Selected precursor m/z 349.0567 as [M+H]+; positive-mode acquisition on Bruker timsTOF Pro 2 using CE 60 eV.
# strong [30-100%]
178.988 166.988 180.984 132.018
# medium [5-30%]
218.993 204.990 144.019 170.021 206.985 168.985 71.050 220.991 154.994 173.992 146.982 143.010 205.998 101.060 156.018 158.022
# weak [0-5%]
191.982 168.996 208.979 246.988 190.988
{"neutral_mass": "348.0489", "precursor_ion": "C14H13ClF3N2O3+", "fragments": "218.993 C8H3ClF3N2+; 178.988 C7H3ClF3+; 144.019 C7H3F3+; 143.010 C7H2F3+; 71.050 C4H7O+", "formula": "C14H12ClF3N2O3", "rdbe": "8", "groups": "methoxy, benzene ring, trifluoromethyl, aryl chloride", "smiles": "COC1(c2nnc(-c3ccc(C(F)(F)F)cc3Cl)o2)CCOC1"}
